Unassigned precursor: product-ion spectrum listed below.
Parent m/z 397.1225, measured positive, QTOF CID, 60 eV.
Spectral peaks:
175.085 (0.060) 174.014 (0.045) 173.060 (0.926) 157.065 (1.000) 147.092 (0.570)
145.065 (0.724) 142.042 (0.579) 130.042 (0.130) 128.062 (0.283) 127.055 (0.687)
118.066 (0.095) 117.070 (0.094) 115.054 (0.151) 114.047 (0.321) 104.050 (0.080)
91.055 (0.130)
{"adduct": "[M+H]+", "diagnostic_ions": "91.055 = benzyl/tropylium", "formula": "C21H20N2O4S", "smiles": "COc1ccc(S(=O)(=O)N2CCNC(=O)C2c2ccccc2)c2ccccc12"}
